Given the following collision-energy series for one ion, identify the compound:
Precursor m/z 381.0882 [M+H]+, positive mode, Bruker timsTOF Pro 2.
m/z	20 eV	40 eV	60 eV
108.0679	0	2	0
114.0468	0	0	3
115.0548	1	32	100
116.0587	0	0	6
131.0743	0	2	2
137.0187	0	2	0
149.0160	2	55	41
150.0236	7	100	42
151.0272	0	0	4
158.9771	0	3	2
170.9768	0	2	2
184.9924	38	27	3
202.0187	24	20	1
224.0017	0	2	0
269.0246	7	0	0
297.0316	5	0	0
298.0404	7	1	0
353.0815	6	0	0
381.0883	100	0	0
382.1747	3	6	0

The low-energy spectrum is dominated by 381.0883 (C17H19Cl2N4O2+), the high-energy spectrum by 115.0548 (C9H7+).
{"fragments": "202.0187 C9H10Cl2N+, 184.9924 C9H7Cl2+, 150.0236 C9H7Cl+, 149.0160 C9H6Cl+, 115.0548 C9H7+", "formula": "C17H18Cl2N4O2", "smiles": "C1(C)(Cn2cc(C(=O)NC3(c4c(Cl)cccc4Cl)CC3)nn2)COC1"}
